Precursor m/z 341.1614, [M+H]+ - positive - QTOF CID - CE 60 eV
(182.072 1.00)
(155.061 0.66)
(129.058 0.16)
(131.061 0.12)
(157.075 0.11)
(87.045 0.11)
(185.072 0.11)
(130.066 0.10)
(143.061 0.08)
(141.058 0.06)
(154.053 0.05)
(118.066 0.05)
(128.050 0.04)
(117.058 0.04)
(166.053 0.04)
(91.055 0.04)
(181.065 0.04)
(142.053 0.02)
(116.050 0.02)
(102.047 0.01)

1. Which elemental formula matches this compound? C18H20N4O3
2. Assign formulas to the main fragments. 157.075 C10H9N2+; 155.061 C10H7N2+; 143.061 C9H7N2+; 141.058 C10H7N+; 128.050 C9H6N+; 91.055 C7H7+; 87.045 C4H7O2+
3. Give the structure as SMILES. CCOC1(c2nnc(-c3cnn(-c4ccccc4C)c3)o2)CCOC1
